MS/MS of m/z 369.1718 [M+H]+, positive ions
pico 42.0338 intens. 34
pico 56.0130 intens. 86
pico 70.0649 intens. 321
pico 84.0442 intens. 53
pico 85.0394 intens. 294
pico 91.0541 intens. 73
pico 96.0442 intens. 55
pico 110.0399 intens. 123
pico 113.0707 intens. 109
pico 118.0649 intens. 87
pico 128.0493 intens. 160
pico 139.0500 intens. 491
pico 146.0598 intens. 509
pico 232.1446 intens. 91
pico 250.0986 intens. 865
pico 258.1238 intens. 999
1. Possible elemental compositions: C20H21FN4O2 (-0.9 ppm), C14H26ClF5N2O (-2.3 ppm), C17H27F3O3S (+3.3 ppm), C15H30ClN2O4P (+3.7 ppm), C17H22F2N4O3 (-4.0 ppm); 35 CHNOPSFCl formulas within 5 ppm
2. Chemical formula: C20H21FN4O2
3. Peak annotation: 258.1238 C14H16N3O2+; 250.0986 C12H13FN3O2+; 146.0598 C9H8NO+; 139.0500 C6H7N2O2+; 128.0493 C9H6N+; 110.0399 C6H5FN+; 85.0394 C3H5N2O+; 70.0649 C4H8N+
4. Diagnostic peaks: 70.0649 = pyrrolinium (proline/pyrrolidine immonium)
5. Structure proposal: O=C(Nc1ccc(F)cc1)NC1CCN(C(=O)N2CCc3ccccc32)C1
6. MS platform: Orbitrap ID-X, MSn scans merged into one pseudo-MS2
7. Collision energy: NCE 20/30/40/60 merged
